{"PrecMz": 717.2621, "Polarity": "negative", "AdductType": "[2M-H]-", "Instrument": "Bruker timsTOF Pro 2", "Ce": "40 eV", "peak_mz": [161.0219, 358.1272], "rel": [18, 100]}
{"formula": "C17H20F3NO4", "fragments": "358.1272 C17H19F3NO4-; 161.0219 C7H4F3O-", "smiles": "O=C(O)CCC1CCCN(C(=O)COc2cccc(C(F)(F)F)c2)C1"}
